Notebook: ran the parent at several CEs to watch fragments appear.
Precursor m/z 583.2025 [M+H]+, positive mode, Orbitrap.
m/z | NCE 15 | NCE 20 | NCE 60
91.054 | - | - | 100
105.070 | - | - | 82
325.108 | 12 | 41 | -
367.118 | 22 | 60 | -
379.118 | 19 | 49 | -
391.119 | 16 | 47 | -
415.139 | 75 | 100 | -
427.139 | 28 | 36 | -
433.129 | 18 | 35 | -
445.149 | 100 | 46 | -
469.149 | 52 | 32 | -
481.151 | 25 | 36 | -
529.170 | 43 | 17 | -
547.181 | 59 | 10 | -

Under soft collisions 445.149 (C23H25O9+) leads; under hard collisions 91.054 (C7H7+) leads.
Fragments	547.181 C27H31O12+, 529.170 C27H29O11+, 469.149 C25H25O9+, 445.149 C23H25O9+, 427.139 C23H23O8+, 415.139 C22H23O8+, 379.118 C22H19O6+, 367.118 C21H19O6+
Formula	C27H34O14
Smiles	O=C(CCc1ccccc1)c1c(O)c(C2OC(CO)C(O)C(O)C2O)c(O)c(C2OC(CO)C(O)C(O)C2O)c1O
Name	1-[2,4,6-Trihydroxy-3,5-bis(beta-D-glucopyranosyl)phenyl]-3-phenyl-1-propanone
